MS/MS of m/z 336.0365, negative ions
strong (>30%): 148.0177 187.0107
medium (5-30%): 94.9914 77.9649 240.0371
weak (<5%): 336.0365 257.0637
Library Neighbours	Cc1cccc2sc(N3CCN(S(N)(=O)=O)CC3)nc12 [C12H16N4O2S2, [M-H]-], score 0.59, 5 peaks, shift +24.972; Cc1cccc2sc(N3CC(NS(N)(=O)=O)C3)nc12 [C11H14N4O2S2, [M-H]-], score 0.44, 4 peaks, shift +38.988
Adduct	[M-H]-
Formula	C8H15N7O2S3
Precursor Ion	C8H14N7O2S3-
Class	Organoheterocyclic compounds > Azoles > Thiazoles
Name	famotidine
Smiles	NC(N)=Nc1nc(CSCCC(N)=NS(N)(=O)=O)cs1
Instrument	Orbitrap ID-X
Collision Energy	NCE 15%
